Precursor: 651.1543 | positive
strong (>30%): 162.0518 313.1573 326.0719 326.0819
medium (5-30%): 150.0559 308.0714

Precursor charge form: [2M+H]+. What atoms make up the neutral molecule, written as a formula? C13H15N3O5S. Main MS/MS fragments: 150.0559 C8H8NO2+. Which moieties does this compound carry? carboxylic acid, alcohol, aniline nitrogen, sulfonamide, benzene ring, pyrazole. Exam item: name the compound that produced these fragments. 2-[N-(2-hydroxyethyl)-5-methyl-1H-pyrazole-4-sulfonamido]benzoic acid. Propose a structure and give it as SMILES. c1(S(=O)(=O)N(CCO)c2ccccc2C(=O)O)cn[nH]c1C. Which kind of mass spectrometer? Bruker timsTOF Pro 2. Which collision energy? stepped 20/40/60 eV. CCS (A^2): 226.6.
